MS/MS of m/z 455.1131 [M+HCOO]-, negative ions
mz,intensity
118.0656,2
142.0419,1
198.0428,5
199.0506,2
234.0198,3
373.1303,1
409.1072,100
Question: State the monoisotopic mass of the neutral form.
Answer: 410.1146
Question: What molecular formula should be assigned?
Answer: C21H19ClN4O3
Question: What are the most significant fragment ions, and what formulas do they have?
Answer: 409.1072 C21H18ClN4O3-
Question: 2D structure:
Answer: CC(=O)Nc1cccc(C(C)=NNC(=O)c2c(-c3ccccc3Cl)noc2C)c1
Question: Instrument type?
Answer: Orbitrap ID-X, MSn scans merged into one pseudo-MS2
Question: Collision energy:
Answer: merged NCE 15/20/40/60
